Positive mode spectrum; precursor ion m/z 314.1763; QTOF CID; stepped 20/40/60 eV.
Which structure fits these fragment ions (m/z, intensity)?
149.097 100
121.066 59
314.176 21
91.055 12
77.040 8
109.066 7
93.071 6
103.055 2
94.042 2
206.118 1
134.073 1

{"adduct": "[M+H]+", "formula": "C19H23NO3", "smiles": "COc1ccc(C(C)(C)C(=O)N2CCCc3occc3C2)cc1", "name": "1-{4H,5H,6H,7H,8H-furo[3,2-c]azepin-5-yl}-2-(4-methoxyphenyl)-2-methylpropan-1-one"}
